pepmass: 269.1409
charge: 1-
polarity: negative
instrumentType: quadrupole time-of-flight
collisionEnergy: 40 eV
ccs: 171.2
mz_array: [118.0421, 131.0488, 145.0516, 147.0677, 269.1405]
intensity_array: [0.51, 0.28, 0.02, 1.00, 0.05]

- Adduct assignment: [M-H]-
- What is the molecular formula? C15H18N4O
- Which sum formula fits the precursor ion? C15H17N4O-
- Main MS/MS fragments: 147.0677 C7H7N4-; 118.0421 C6H4N3-
- Notes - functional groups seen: amide; pyridine; imidazole
- Structure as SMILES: O=C(NCc1nc2cccnc2[nH]1)C1CC12CCCC2
